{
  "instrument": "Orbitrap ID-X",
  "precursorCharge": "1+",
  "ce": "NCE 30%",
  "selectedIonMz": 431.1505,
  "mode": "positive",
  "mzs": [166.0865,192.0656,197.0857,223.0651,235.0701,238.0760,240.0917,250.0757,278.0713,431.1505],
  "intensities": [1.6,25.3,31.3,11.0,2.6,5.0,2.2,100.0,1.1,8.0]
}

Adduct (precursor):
[M+H]+
What's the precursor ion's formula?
C19H23N6O4S+
Empirical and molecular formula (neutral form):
C19H22N6O4S
Note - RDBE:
12
What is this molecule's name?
N-(3,4-DIMETHOXYPHENYL)-2-[3-OXO-7-(THIOMORPHOLIN-4-YL)-2H,3H-[1,2,4]TRIAZOLO[4,3-A]PYRIMIDIN-2-YL]ACETAMIDE
Can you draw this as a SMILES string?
COc1ccc(NC(=O)Cn2nc3nc(N4CCSCC4)ccn3c2=O)cc1OC
